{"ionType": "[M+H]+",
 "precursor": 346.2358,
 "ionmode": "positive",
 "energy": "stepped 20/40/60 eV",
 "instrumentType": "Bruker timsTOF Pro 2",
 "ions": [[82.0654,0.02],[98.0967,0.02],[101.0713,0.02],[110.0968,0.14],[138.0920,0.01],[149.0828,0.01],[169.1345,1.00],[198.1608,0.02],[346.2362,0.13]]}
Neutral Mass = 345.2277
Candidate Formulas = C14H28FN7O2 (-0.9 ppm), C17H27N7O (+2.4 ppm), C15H32N5O2P (-2.4 ppm), C16H32ClN5O (-2.9 ppm), C17H35N3S2 (+3.7 ppm); 16 CHNOPSFCl formulas within 10 ppm
Formula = C17H27N7O
Groups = amide; tertiary amine; piperidine; pyrimidine
Smiles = CNC(=O)CN1CCC(CN(C)c2c(C)c(C)nc3ncnn23)CC1
